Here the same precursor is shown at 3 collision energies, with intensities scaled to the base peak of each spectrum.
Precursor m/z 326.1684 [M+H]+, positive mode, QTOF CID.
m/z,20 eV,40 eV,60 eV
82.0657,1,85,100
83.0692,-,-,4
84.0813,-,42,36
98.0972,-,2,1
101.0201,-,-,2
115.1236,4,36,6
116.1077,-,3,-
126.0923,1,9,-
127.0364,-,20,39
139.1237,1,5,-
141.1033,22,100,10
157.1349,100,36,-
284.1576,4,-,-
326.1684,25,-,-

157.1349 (C8H17N2O+) is most intense at low collision energy but is overtaken by 82.0657 (C5H8N+) at high collision energy.
{"fragments": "157.1349 C8H17N2O+, 141.1033 C7H13N2O+, 127.0364 C7H5F2+, 115.1236 C6H15N2+, 84.0813 C5H10N+, 82.0657 C5H8N+", "formula": "C16H21F2N3O2", "smiles": "CC(=O)N1CCC(CN(C)C(=O)NCc2cc(F)ccc2F)C1"}
